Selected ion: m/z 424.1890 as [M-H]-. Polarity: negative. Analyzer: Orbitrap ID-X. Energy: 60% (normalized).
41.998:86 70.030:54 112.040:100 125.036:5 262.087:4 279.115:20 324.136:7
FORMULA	C23H27N3O5
NEUTRAL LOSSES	C5H8O2 (a Boc group, as isobutene + CO2) to 324.136
DIAGNOSTIC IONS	41.998 = cyanate
SMILES	CC(C)(C)OC(=O)NCCCC#Cc1cccc2c1CN(C1CCC(=O)NC1=O)C2=O
